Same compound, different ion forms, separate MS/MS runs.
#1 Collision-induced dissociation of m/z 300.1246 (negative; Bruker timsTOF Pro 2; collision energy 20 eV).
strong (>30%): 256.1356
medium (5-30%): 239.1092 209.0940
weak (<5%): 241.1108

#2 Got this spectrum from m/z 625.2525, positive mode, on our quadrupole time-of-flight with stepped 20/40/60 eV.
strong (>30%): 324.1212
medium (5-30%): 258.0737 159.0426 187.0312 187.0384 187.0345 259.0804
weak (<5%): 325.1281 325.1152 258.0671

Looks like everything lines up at 301.1319 from 300.1246 as [M-H]-; 301.1316 from 625.2525 as [2M+Na]+ neutral.
Formula: C17H19NO4
Fragments: from the [2M+Na]+ precursor, 324.1212 C17H19NNaO4+, 258.0737 C12H13NNaO4+, 187.0384 C11H7O3+, 159.0426 C8H8NaO2+
Smiles: COc1ccc(C(NC(=O)C2CC3C=CC2C3)C(=O)O)cc1
